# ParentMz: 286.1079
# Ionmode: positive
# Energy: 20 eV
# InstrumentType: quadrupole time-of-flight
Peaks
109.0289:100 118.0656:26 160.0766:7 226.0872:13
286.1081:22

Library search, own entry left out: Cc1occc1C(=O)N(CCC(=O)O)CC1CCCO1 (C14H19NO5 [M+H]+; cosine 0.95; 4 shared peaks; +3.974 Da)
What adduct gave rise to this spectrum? [M+H]+
Elemental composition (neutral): C16H15NO4
Major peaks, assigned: 226.0872 C14H12NO2+; 118.0656 C8H8N+; 109.0289 C6H5O2+
NEUTRAL_LOSSES: C2H4O2 (acetic acid) to 226.0872
Any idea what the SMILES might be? C(=O)(c1ccc(C)o1)N1CC(CC(=O)O)c2ccccc21
